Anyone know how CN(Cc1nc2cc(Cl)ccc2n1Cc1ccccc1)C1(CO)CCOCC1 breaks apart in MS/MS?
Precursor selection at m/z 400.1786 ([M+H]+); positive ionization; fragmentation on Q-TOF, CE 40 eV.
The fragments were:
91.055:25[C7H7+] 158.119:14[C8H16NO2+] 220.100:3[C15H12N2+] 243.069:21[C14H12ClN2+] 253.054:9[C15H10ClN2+] 255.069:100[C15H12ClN2+] 286.112:6[C16H17ClN3+]
CCS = 196.0
